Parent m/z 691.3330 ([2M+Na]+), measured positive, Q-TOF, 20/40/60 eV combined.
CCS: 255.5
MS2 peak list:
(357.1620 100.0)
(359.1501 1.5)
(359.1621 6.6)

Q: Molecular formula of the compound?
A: C18H26N2O2S
Q: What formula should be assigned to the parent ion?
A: C36H52N4NaO4S2+
Q: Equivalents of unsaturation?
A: 7
